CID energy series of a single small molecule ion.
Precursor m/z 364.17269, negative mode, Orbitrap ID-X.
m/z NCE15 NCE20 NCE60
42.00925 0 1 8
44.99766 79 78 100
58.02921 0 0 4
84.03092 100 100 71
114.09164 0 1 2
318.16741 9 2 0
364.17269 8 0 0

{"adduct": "[M+HCOO]-", "formula": "C14H21N7O2", "smiles": "N(C(=O)COc1ccc(CNn2nnnc2N)cc1)C(C)(C)C"}
